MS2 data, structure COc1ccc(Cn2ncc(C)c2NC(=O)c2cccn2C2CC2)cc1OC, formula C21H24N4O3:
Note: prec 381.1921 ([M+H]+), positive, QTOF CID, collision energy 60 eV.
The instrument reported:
151.076		100
107.050		42
108.058		16
135.045		13
91.055		8
136.052		7
106.042		7
90.047		6
105.034		4
118.042		4
77.039		4
79.055		4
80.064		2
89.039		2
Collision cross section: 200.1
